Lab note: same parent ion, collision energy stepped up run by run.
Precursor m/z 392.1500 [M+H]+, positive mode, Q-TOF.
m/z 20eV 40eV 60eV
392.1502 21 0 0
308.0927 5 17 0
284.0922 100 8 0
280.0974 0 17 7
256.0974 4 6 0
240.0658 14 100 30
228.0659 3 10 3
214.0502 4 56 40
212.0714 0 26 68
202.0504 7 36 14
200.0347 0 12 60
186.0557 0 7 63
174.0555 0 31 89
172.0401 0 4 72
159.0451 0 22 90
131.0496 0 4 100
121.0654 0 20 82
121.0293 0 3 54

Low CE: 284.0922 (C16H14NO4+) most intense. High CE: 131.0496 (C9H7O+) most intense.
{"formula": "C23H21NO5", "smiles": "COc1ccc(C2c3c(oc4ccccc4c3=O)C(=O)N2CC2CCCO2)cc1"}
